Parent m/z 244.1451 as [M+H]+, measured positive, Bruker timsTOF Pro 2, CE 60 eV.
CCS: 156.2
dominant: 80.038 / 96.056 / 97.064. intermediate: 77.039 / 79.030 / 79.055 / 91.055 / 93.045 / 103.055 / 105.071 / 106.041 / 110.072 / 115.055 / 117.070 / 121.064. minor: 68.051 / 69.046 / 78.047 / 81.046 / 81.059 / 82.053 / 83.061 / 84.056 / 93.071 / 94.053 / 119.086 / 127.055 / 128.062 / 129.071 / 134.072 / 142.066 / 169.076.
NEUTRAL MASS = 243.1372
PRECURSOR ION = C14H18N3O+
FRAGMENTS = 105.071 C8H9+, 96.056 C4H6N3+, 91.055 C7H7+, 80.038 C4H4N2+, 79.030 C4H3N2+
FORMULA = C14H17N3O
GROUPS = amide; benzene ring; pyrazole
SMILES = c1c(CCc2ccccc2C)n[nH]c1NC(C)=O
